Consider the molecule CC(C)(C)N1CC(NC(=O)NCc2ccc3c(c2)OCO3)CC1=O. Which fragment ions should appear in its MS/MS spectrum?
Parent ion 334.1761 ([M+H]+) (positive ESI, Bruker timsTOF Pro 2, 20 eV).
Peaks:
{334.1767, 10} (C17H24N3O4+);{278.1140, 34} (C13H16N3O4+);{195.0773, 28} (C9H11N2O3+);{157.1343, 6} (C8H17N2O+);{156.0776, 11} (C6H10N3O2+);{140.1077, 10} (C8H14NO+);{135.0450, 100} (C8H7O2+);{101.0717, 10} (C4H9N2O+);{84.0449, 9} (C4H6NO+)
CCS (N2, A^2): 180.8
